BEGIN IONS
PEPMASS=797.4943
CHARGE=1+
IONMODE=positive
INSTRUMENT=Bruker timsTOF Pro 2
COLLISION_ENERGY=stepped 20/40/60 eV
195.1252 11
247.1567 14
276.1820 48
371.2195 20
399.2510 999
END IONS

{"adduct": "[2M+H]+", "formula": "C21H30N6O2", "smiles": "Cc1nc(C(=O)N(C)C)nc(N2CCC(NCc3cc(C4CCC4)on3)C2)c1C"}
